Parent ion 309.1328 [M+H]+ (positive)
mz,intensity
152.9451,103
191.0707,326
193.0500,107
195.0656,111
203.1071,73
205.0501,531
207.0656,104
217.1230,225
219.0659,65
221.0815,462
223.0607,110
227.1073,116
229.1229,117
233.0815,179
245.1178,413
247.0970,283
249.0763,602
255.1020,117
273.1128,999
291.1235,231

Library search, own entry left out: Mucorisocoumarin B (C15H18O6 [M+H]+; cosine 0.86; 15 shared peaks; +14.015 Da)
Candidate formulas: C14H22F2O3S (-0.8 ppm), C16H20O6 (-1.5 ppm), C12H16F4N4O (-1.6 ppm), C12H17ClN8 (-3.1 ppm), C17H24OS2 (-4.3 ppm); 17 CHNOPSFCl formulas within 5 ppm
Deduce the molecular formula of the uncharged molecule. C16H20O6
Ring/double-bond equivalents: 7
Chemical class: Phenylpropanoids and polyketides > Isocoumarins and derivatives
Structural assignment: COc1cc(OC)c2c(=O)oc(CC(O)CC(C)O)cc2c1
MS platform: Orbitrap ID-X
Energy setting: 30% (normalized)
